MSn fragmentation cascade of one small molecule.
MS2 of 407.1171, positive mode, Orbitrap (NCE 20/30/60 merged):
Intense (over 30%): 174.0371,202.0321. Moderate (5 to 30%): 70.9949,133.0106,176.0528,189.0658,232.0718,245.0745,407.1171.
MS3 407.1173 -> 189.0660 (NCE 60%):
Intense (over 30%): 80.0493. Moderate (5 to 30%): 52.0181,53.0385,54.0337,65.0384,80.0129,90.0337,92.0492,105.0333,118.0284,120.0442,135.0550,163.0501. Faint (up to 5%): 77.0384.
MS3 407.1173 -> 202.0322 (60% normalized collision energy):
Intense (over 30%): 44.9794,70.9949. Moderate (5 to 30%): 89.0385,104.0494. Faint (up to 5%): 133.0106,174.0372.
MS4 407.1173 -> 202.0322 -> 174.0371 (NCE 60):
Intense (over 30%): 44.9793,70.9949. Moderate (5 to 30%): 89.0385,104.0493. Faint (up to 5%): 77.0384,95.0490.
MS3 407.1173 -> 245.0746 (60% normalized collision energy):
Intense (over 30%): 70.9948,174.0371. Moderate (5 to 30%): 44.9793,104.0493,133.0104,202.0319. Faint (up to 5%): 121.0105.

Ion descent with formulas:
C21H19N4O3S+ -(C11H10N2OS)-> C10H9N2O2+
C21H19N4O3S+ -(C10H11N3O2)-> C11H8NOS+ -(CO)-> C10H8NS+
C21H19N4O3S+ -(C8H6N2O2)-> C13H13N2OS+
adduct: [M+H]+
formula: C21H18N4O3S
smiles: Cc1nc(-c2ccccc2)sc1C(=O)NCCn1nc(-c2ccco2)ccc1=O
